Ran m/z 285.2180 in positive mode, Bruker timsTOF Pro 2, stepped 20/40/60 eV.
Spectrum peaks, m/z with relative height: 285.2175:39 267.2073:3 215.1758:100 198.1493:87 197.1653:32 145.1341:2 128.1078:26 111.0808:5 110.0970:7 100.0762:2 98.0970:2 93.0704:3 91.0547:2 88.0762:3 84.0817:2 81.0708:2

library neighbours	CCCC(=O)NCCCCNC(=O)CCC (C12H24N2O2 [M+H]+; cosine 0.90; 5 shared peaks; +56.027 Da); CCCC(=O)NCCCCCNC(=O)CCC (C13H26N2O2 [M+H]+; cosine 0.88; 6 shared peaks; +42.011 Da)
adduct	[M+H]+
candidate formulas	C15H28N2O3 (+2.6 ppm), C13H25FN6 (-6.2 ppm), C15H28F4 (-7.0 ppm); 4 CHNOPSFCl formulas within 10 ppm
formula	C15H28N2O3
rdbe	3
smiles	CCCC(=O)NCC1(CNC(=O)CCC)CCOCC1
name	N-{[4-(butanamidomethyl)oxan-4-yl]methyl}butanamide
